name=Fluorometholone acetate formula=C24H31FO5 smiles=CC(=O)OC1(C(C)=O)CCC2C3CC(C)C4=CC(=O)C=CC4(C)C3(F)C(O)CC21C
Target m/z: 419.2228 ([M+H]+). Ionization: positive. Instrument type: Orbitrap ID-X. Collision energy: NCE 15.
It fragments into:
(135.080,0.08); (185.096,0.07); (237.127,0.09); (279.174,1.00); (297.184,0.07); (303.174,0.05); (321.184,0.41); (339.195,0.10)
